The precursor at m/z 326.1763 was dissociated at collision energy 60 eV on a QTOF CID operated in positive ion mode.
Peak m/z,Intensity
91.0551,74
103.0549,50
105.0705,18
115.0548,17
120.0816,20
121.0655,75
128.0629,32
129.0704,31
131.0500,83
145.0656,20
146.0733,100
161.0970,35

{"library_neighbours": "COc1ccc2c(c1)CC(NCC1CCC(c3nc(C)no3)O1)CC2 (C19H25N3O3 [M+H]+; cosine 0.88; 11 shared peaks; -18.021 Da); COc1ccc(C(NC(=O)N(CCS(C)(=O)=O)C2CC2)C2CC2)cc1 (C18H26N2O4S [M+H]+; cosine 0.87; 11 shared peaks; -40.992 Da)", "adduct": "[M+H]+", "neutral_mass": "325.1678", "candidate_formulas": "C10H24FN7O2S (-1.8 ppm), C14H25F2NO5 (-3.2 ppm), C20H23NO3 (+3.8 ppm), C18H20FN5 (-3.8 ppm); 28 CHNOPSFCl formulas within 10 ppm", "formula": "C20H23NO3", "diagnostic_ions": "121.0655 = methoxybenzyl; 120.0816 = phenylalanine immonium; 91.0551 = benzyl/tropylium", "smiles": "COc1ccc2c(c1)CC(NC(Cc1ccccc1)C(=O)O)CC2", "name": "(2R)-2-[(7-methoxy-1,2,3,4-tetrahydronaphthalen-2-yl)amino]-3-phenylpropanoic acid"}
